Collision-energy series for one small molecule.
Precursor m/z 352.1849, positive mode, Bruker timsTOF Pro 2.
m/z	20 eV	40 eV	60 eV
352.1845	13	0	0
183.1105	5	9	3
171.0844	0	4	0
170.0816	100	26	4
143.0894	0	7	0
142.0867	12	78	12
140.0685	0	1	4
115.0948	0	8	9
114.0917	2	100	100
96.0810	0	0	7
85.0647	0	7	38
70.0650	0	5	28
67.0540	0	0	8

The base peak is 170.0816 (C8H12NO3+) when the collision energy is low and 114.0917 (C6H12NO+) when it is high.
adduct	[M+H]+
formula	C15H24F3N3O3
smiles	O=C(CN1CCCCC(O)C1=O)N1CCCN(CC(F)(F)F)CC1
